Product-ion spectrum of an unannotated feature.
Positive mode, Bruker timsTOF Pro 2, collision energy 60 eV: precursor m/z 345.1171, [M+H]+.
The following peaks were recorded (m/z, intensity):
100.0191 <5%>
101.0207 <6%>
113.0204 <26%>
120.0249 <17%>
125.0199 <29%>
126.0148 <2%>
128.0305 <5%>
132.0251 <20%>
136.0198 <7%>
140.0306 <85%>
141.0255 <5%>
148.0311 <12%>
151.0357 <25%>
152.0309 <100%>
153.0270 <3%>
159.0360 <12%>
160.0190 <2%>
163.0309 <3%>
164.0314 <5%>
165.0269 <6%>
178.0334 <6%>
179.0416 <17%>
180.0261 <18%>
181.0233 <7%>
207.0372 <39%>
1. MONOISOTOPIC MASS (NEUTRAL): 344.1085
2. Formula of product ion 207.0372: C10H5F2N2O+
3. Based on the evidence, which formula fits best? C17H14F2N4O2
4. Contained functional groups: amide; methoxy; benzene ring; pyridine; pyrazole; aryl fluoride
5. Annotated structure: COc1ncccc1N(C)C(=O)c1cnn(-c2ccc(F)cc2F)c1
6. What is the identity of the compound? 1-(2,4-difluorophenyl)-N-(2-methoxypyridin-3-yl)-N-methyl-1H-pyrazole-4-carboxamide
